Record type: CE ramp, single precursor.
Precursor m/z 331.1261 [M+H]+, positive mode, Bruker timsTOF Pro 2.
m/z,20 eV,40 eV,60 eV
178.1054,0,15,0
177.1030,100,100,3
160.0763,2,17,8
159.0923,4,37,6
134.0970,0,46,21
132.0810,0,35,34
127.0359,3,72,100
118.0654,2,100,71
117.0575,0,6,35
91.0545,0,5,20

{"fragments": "134.0970 C9H12N+; 132.0810 C9H10N+; 127.0359 C7H5F2+; 118.0654 C8H8N+; 117.0575 C8H7N+; 91.0545 C7H7+", "formula": "C18H16F2N2O2", "smiles": "CC1CN(C(=O)Cc2c(F)cccc2F)c2ccccc2C(=O)N1"}
